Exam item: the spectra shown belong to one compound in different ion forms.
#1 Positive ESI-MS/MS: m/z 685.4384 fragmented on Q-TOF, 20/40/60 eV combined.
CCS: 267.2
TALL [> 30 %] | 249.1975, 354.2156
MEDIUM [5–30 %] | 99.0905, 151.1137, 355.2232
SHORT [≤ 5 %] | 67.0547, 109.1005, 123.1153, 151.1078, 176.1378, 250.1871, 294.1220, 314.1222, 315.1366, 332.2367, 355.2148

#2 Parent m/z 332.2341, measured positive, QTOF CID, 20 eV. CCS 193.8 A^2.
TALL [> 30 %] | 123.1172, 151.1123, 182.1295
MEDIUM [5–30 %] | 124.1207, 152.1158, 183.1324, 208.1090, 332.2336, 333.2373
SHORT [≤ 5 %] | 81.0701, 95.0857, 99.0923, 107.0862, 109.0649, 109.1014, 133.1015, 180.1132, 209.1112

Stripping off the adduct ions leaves 331.2246 from 685.4384 as [2M+Na]+; 331.2268 from 332.2341 as [M+H]+.
{"formula": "C19H29N3O2", "fragments": "from the [M+H]+ precursor, 208.1090 C10H14N3O2+, 182.1295 C9H16N3O+, 151.1123 C10H15O+, 123.1172 C9H15+, 81.0701 C6H9+", "smiles": "CC(C)=CC1C(C(=O)N2CCN(Cc3cc(C)on3)CC2)C1(C)C"}
